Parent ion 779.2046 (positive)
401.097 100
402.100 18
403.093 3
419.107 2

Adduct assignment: [2M+Na]+. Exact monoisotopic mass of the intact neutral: 378.1072. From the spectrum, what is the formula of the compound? C18H22N2O3S2. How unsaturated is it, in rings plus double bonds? 9. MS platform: Bruker timsTOF Pro 2. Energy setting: 20/40/60 eV combined. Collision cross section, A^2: 278.0.
